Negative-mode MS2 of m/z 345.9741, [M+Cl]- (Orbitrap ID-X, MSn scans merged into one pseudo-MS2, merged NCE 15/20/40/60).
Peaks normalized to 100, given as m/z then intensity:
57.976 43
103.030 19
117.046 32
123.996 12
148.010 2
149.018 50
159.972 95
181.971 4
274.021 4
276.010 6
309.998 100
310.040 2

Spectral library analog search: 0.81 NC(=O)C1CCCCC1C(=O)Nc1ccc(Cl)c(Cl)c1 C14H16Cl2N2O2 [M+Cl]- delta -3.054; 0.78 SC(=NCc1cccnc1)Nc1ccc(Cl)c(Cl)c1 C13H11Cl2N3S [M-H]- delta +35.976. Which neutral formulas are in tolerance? C13H11Cl2N3S (-1.2 ppm), C10H5F4NO6 (-1.9 ppm), C7H8F2N5O3PS (-2.1 ppm), C9H3F2N7O2S (+3.2 ppm); 33 CHNOPSFCl formulas within 5 ppm. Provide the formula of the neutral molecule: C13H11Cl2N3S. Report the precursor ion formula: C13H11Cl3N3S-. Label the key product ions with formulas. 309.998 C13H10Cl2N3S-, 274.021 C13H9ClN3S-, 181.971 C7H3ClN2S-, 159.972 C6H4Cl2N-, 149.018 C7H5N2S-, 123.996 C6H3ClN-, 57.976 CNS-. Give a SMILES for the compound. S=C(NCc1ccncc1)Nc1ccc(Cl)cc1Cl.
